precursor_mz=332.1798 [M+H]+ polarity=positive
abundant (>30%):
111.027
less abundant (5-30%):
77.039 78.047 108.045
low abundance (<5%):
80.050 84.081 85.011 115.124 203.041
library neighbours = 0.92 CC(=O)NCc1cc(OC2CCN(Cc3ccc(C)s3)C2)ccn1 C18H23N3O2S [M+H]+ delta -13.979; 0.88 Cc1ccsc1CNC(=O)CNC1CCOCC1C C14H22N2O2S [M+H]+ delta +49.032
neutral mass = 331.1718
formula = C18H25N3OS
smiles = Cc1ccc(CN2CCC(CN(C)C(=O)c3c[nH]cc3C)C2)s1
instrument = Bruker timsTOF Pro 2
collision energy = 60 eV
ccs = 178.7
